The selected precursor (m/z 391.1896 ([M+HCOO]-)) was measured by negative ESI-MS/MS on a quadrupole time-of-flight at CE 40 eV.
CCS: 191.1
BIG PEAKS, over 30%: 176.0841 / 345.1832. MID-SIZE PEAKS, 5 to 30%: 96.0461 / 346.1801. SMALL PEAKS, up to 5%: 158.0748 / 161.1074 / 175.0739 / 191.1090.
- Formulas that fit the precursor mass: C16H27FN2O5 (+2.9 ppm), C14H29F3N2O2S (+3.5 ppm), C19H26N2O4 (+6.2 ppm), C16H28ClFN4O (-6.3 ppm), C14H26F4N2O3 (+9.9 ppm); 39 CHNOPSFCl formulas within 10 ppm
- Composition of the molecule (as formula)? C19H26N2O4
- Label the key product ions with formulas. 345.1832 C19H25N2O4-, 176.0841 C11H12O2-, 96.0461 C5H6NO-
- Sum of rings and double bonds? 8
- Proposed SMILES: COc1ccc(C2(CNC(=O)C3CCC(=O)NC3)CCOCC2)cc1
